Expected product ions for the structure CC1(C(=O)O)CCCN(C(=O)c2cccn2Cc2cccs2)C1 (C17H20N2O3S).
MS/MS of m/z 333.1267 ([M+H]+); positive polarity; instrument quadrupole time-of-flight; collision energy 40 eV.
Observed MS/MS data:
> 30 % at m/z 97.012.
5–30 % at m/z 190.033 98.098.
≤ 5 % at m/z 142.087 156.103.
CCS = 167.5
